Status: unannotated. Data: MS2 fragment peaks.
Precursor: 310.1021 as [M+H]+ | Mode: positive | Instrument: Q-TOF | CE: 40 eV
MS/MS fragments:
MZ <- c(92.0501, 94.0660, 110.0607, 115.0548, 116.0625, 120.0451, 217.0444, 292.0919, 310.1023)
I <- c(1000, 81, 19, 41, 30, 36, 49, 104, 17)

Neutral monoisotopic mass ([M+H]+): 310.1021 - 1.0073 = 309.0948 Da
Elemental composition C17H15N3OS (+4.0 ppm, RDBE 12), picked from 46 formulas within 10 ppm.
So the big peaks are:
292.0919 C17H14N3S+, loss of water (H2O)
217.0444 C11H9N2OS+, loss of C6H7N
120.0451 C7H6NO+, loss of C10H10N2S
94.0660 C6H8N+, loss of C11H8N2OS
92.0501 C6H6N+, loss of C11H10N2OS
The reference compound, Cc1cccc(C(=O)Nc2nc(C)c(-c3ccccc3)s2)n1, has the formula C17H15N3OS.
